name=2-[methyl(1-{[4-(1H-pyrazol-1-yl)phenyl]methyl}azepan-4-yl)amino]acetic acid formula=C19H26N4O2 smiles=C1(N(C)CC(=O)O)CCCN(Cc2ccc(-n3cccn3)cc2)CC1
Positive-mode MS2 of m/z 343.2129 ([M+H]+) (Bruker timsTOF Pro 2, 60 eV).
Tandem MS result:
# SMALL PEAKS (≤ 5 %)
90.047 [C7H6+]
# MID-SIZE PEAKS (5–30 %)
103.055 [C8H7+] 127.055 [C10H7+] 128.063 [C10H8+] 130.066 [C9H8N+]
# BIG PEAKS (> 30 %)
157.077 [C10H9N2+]
CCS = 180.9
